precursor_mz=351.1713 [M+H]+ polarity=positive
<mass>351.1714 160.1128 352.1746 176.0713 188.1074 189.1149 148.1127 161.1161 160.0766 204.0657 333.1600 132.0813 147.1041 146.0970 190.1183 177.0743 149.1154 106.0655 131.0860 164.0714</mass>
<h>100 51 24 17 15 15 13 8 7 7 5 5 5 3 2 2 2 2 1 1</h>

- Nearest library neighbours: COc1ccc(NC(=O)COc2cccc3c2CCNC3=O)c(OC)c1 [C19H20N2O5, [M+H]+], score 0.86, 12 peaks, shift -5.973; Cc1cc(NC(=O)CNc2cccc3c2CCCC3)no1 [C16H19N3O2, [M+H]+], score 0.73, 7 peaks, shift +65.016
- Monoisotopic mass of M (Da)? 350.1630
- Write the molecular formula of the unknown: C21H22N2O3
- Identify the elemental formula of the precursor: C21H23N2O3+
- State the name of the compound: 7-[2-(2-methyl-1,2,3,4-tetrahydroquinolin-1-yl)-2-oxoethoxy]-1,2,3,4-tetrahydroquinolin-2-one
- What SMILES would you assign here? CC1CCc2ccccc2N1C(=O)COc1ccc2c(c1)NC(=O)CC2
- MS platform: Bruker timsTOF Pro 2
- Energy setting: 20 eV
- Collision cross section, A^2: 191.9
